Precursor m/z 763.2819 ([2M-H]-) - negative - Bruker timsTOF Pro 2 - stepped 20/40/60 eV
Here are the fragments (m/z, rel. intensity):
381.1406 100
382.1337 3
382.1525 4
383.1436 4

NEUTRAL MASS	382.1463
FORMULA	C20H22N4O2S
SMILES	CS(=O)(=O)c1ccc2ncnc(Nc3cccc(NC4CCCC4)c3)c2c1
